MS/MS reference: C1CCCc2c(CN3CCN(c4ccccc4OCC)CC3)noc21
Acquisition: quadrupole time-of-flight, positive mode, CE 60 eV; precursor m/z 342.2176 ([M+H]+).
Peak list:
peakList:
  91.0547: 9  # C7H7+
  93.0342: 10  # C6H5O+
  98.0845: 7  # C5H10N2+
  106.0660: 16  # C7H8N+
  108.0454: 9  # C6H6NO+
  120.0456: 37  # C7H6NO+
  132.0454: 19  # C8H6NO+
  134.0611: 97  # C8H8NO+
  135.0696: 18  # C8H9NO+
  146.0612: 7  # C9H8NO+
  148.0768: 27  # C9H10NO+
  158.0617: 7  # C10H8NO+
  160.0767: 15  # C10H10NO+
  164.1080: 16  # C10H14NO+
  175.0876: 97  # C10H11N2O+
  189.1036: 15  # C11H13N2O+
  190.1111: 8  # C11H14N2O+
  204.1268: 100  # C12H16N2O+
